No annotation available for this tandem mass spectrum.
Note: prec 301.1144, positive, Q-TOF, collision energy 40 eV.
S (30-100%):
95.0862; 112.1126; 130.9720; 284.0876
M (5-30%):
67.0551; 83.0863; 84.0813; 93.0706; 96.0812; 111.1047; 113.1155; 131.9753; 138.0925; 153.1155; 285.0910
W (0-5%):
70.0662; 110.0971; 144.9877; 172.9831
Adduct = [M+H]+
Formula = C14H21ClN2OS
Smiles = CC1CCCN(C(=O)CCc2cc(Cl)cs2)C1CN
